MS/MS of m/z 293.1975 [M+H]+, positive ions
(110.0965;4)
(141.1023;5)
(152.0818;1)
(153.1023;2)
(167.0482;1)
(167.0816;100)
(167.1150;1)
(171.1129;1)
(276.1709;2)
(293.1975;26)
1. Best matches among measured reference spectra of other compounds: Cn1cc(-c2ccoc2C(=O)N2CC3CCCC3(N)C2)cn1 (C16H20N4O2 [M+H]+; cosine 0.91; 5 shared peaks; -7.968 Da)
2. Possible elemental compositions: C15H24N4O2 (+1.0 ppm), C12H25FN4O3 (-2.9 ppm), C10H25ClN8 (+3.9 ppm); 6 CHNOPSFCl formulas within 5 ppm
3. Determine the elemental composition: C15H24N4O2
4. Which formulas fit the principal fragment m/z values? 167.0816 C8H11N2O2+, 141.1023 C7H13N2O+, 110.0965 C7H12N+
5. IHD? 6
6. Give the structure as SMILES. C12CCCC1(N)CN(C(=O)c1cnn(CCOC)c1C)C2
7. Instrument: Orbitrap ID-X
8. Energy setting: 20% (normalized)
